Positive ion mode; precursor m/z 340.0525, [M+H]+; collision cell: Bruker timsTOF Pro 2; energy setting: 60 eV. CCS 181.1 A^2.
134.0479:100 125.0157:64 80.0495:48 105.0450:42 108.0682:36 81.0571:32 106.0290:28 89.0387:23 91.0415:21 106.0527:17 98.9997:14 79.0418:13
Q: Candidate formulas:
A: C14H14ClN3O3S (+2.3 ppm), C12H7F6N3O2 (+2.9 ppm), C9H15Cl2N7OS (+4.8 ppm), C14H11ClFN3O4 (+8.9 ppm), C11H10ClN7O4 (-9.0 ppm); 111 CHNOPSFCl formulas within 10 ppm
Q: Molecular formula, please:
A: C14H14ClN3O3S
Q: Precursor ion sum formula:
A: C14H15ClN3O3S+
Q: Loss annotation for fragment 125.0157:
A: C7H9N3O3S
Q: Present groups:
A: aniline nitrogen, sulfonamide, urea, benzene ring, aryl chloride
Q: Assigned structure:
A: Cc1ccc(S(=O)(=O)Nc2cccc(NC(N)=O)c2)cc1Cl
